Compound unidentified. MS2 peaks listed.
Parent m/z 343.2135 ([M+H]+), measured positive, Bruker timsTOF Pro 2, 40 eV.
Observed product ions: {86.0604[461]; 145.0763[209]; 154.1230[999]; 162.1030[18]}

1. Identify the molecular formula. C19H26N4O2
2. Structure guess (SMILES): c1ccc2[nH]c(C(C)NC(=O)C3COCCN3C3CCCC3)nc2c1
